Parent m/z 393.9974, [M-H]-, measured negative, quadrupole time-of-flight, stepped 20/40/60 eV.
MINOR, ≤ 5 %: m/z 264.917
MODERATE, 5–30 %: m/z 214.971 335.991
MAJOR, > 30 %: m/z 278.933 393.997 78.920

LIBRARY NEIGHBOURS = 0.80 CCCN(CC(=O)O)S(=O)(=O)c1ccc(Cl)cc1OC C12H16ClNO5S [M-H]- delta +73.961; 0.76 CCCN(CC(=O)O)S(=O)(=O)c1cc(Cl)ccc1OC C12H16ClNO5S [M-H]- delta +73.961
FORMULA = C13H18BrNO6S
DIAGNOSTIC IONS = 78.920 = bromide
GROUPS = carboxylic acid; methoxy; sulfonamide; benzene ring; aryl bromide
SMILES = COc1cc(S(=O)(=O)N(CC(=O)O)C(C)C)c(OC)cc1Br
